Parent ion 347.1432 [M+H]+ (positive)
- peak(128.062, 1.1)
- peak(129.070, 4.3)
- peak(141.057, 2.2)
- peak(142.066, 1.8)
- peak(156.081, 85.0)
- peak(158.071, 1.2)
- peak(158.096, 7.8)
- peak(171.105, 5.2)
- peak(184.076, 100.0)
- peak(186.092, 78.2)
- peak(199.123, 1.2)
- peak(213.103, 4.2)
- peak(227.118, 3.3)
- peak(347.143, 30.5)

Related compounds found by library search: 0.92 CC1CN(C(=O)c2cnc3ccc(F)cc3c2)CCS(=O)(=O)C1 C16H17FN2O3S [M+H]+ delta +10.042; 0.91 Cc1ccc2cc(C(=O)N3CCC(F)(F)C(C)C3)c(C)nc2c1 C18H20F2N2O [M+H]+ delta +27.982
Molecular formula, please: C18H22N2O3S
Assigned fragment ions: 213.103 C13H13N2O+; 186.092 C12H12NO+; 184.076 C12H10NO+; 158.096 C11H12N+; 156.081 C11H10N+
Proposed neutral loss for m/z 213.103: C5H10O2S
Count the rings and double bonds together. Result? 9
In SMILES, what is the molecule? Cc1ccc2cc(C(=O)N3CCS(=O)(=O)C(C)C3C)c(C)nc2c1
MS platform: Bruker timsTOF Pro 2
Collision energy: 40 eV
CCS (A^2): 184.5
